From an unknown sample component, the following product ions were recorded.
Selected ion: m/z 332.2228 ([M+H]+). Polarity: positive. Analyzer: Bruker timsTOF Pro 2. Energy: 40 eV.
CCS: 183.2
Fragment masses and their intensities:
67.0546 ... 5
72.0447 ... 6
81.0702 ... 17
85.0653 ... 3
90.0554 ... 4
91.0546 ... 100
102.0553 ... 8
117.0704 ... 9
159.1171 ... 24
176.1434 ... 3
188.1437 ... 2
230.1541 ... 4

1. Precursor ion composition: C20H30NO3+
2. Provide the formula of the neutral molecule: C20H29NO3
3. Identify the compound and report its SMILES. O=C(CCOC1CCOCC1)NC1CCCCC1c1ccccc1
